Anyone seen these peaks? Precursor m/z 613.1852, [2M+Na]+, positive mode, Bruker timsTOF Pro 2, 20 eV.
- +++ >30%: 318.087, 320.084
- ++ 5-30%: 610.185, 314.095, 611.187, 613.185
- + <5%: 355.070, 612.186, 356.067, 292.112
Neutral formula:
C15H18ClNO3
